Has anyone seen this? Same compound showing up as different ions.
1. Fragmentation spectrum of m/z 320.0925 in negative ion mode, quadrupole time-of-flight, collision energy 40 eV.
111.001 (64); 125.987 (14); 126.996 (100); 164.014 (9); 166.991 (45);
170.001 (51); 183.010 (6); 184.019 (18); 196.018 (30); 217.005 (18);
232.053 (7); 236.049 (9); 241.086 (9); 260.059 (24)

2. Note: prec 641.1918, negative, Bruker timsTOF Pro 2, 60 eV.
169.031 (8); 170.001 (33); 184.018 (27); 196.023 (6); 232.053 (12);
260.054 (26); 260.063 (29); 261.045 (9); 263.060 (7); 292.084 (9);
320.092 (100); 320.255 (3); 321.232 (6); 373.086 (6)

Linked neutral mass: 321.0998 from 320.0925 as [M-H]-; 321.0995 from 641.1918 as [2M-H]-
Question: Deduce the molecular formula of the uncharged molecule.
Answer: C14H16ClN5O2
Question: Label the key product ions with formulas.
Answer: from the [M-H]- precursor, 196.018 C9H7ClNO2-; 170.001 C7H5ClNO2-; 166.991 C8H4ClO2-; 126.996 C6H4ClO-; 111.001 C6H4Cl-
Question: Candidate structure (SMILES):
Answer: COc1ccc(Cl)cc1C(=O)N1CCCC(c2nnn[nH]2)C1
